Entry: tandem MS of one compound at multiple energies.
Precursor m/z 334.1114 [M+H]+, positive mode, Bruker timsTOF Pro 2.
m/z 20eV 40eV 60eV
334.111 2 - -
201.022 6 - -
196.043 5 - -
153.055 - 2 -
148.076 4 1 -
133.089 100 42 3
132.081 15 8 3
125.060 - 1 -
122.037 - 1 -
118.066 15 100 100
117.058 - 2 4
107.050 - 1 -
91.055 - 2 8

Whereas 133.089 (C9H11N+) is the most intense fragment under gentle conditions, 118.066 (C8H8N+) prevails under harsh ones.
Neutral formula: C17H19NO4S
SMILES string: CC1Cc2ccccc2N1S(=O)(=O)c1ccc(OC)cc1OC
